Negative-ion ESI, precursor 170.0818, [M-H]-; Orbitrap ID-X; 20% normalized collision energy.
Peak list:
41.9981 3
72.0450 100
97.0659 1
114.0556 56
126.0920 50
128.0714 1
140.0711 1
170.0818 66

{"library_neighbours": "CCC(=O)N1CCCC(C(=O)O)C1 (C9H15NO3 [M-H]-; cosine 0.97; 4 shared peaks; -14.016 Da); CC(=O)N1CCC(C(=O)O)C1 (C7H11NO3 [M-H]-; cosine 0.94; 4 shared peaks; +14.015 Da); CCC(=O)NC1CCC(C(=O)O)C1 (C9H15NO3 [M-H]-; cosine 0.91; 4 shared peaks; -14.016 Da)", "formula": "C8H13NO3", "fragments": "126.0920 C7H12NO-, 114.0556 C5H8NO2-, 72.0450 C3H6NO-", "neutral_losses": "CO2 (carbon dioxide) to 126.0920", "smiles": "CCC(=O)N1CCC(C(=O)O)C1", "name": "1-propanoylpyrrolidine-3-carboxylic acid"}
